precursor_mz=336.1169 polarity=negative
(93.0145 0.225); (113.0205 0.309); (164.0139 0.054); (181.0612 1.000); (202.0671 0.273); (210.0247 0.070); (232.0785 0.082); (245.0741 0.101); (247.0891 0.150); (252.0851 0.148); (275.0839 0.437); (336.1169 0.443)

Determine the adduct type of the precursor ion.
[M-H]-
Candidate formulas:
C16H17F2N3O3 (+1.1 ppm), C19H19N3OS (-2.1 ppm), C21H20ClNO (+2.5 ppm), C11H23F3NO5P (-7.2 ppm), C22H15N3O (+7.9 ppm); 61 CHNOPSFCl formulas within 10 ppm
State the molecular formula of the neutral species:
C16H17F2N3O3
Suggested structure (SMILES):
Cc1noc(C(NC(=O)c2cc(F)ccc2F)C2CCOCC2)n1
Known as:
2,5-difluoro-N-[(3-methyl-1,2,4-oxadiazol-5-yl)(oxan-4-yl)methyl]benzamide
Instrument:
Bruker timsTOF Pro 2
Collision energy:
stepped 20/40/60 eV
CCS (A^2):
180.4
